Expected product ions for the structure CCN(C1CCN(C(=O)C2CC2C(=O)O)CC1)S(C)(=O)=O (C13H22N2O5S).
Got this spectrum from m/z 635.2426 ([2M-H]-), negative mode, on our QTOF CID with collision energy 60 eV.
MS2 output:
78.986, 7
122.028, 36
194.083, 7
239.140, 4
317.118, 100
CCS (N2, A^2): 239.2
